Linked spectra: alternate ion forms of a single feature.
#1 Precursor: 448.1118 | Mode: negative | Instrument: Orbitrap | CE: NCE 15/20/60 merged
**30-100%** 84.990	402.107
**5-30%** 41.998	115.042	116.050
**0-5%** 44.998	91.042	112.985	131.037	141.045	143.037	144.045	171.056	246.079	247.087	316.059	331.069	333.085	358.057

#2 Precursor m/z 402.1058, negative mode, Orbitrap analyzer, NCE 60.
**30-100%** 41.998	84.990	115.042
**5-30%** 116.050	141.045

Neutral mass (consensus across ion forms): 403.1136 from 448.1118 as [M+HCOO]-, 403.1131 from 402.1058 as [M-H]-
1. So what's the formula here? C20H16F3N3O3
2. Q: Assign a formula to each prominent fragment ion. from the [M+HCOO]- precursor, 402.107 C20H15F3N3O3-, 116.050 C8H6N-, 115.042 C8H5N-, 84.990 CF3O-, 41.998 CNO-
3. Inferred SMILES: O=C1NCCN(C(=O)c2ccc3cc[nH]c3c2)C1c1ccc(OC(F)(F)F)cc1
